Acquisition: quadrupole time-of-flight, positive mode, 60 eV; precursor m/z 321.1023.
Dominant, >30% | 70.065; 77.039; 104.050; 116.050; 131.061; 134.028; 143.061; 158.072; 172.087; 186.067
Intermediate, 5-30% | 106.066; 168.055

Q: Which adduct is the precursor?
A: [M+H]+
Q: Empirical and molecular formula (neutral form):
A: C14H16N4O3S
Q: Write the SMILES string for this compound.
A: O=C(CN1CCCS1(=O)=O)Nc1cnn(-c2ccccc2)c1
